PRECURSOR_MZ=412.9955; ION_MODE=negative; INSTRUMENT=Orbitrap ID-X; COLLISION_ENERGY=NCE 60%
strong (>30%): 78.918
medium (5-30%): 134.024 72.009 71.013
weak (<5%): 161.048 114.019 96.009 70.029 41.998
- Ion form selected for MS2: [M-H]-
- Elemental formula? C16H13BrF2N2O4
- Functional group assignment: carboxylic acid, amide, primary amine, benzene ring, aryl fluoride, aryl bromide
- Proposed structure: NC(CC(=O)Nc1ccc(Oc2cc(F)c(F)cc2Br)cc1)C(=O)O
